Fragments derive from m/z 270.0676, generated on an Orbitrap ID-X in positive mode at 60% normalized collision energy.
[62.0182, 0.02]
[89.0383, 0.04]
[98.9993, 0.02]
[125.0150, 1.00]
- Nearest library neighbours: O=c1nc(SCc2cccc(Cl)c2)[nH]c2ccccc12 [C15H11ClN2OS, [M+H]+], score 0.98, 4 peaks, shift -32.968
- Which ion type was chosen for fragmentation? [M+H]+
- Neutral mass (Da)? 269.0607
- Candidate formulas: C6H10ClF2N7O (-0.1 ppm), C8H16ClN3O3S (+0.9 ppm), C16H12ClNO (-1.6 ppm); 13 CHNOPSFCl formulas within 5 ppm
- what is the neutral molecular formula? C16H12ClNO
- Identify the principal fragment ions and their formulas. 125.0150 C7H6Cl+; 89.0383 C7H5+
- Diagnostic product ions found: 125.0150 = chlorobenzyl
- Identify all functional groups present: aldehyde, benzene ring, indole, aryl chloride
- Structure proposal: O=Cc1cn(Cc2ccc(Cl)cc2)c2ccccc12
- What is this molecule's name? Oncrasin-1
